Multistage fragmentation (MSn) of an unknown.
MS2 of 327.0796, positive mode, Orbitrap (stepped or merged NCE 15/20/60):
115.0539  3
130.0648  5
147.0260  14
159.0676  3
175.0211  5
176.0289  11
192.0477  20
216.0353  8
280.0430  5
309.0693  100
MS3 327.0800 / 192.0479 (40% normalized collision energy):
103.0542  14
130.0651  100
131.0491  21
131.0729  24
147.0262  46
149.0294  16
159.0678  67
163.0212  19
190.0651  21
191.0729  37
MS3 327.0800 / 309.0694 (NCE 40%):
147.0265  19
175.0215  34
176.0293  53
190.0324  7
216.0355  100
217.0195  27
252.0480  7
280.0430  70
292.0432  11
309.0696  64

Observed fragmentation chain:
C17H15N2O3S+, minus C7H5NO2 gives C10H10NOS+
C17H15N2O3S+, minus H2O gives C17H13N2O2S+
1. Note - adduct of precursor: [M+H]+
2. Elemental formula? C17H14N2O3S
3. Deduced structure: OC(CNc1nc2ccccc2o1)c1ccc(-c2ccco2)s1
